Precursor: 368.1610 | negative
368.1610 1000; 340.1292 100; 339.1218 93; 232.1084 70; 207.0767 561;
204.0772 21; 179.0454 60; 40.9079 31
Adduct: [M-H]-
Candidate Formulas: C16H27F3NO3P (+0.6 ppm), C20H23N3O4 (-1.6 ppm), C21H24FN3S (+2.1 ppm), C13H25F6N3S (+2.5 ppm), C13H20F5N7 (-4.8 ppm); 33 CHNOPSFCl formulas within 5 ppm
Formula: C20H23N3O4
Neutral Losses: C2H4 (ethylene) to 340.1292
Rdbe: 11
Smiles: CCOc1cn2c(cc1=O)C(=O)N(CCNC(=O)c1ccccc1C)CC2
Instrument: Orbitrap ID-X
Collision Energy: NCE 20%
